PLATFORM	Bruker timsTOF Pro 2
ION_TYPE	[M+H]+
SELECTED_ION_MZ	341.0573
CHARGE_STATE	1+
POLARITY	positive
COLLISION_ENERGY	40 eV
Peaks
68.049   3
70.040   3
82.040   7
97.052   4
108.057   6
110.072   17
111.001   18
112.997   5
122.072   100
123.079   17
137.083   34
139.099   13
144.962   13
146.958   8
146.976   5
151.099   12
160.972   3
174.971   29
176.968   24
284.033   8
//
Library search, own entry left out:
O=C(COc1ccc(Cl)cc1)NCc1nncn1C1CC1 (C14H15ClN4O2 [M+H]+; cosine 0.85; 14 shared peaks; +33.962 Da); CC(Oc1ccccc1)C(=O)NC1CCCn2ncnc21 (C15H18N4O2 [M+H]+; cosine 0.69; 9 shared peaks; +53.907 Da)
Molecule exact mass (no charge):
340.0494
Which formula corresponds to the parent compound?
C14H14Cl2N4O2
Assigned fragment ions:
151.099 C7H11N4+; 144.962 C6H3Cl2+; 139.099 C6H11N4+; 137.083 C6H9N4+; 122.072 C6H8N3+; 111.001 C6H4Cl+; 110.072 C5H8N3+; 82.040 C3H4N3+
Best-matching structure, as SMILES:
O=C(COc1cc(Cl)cc(Cl)c1)NCc1nncn1C1CC1
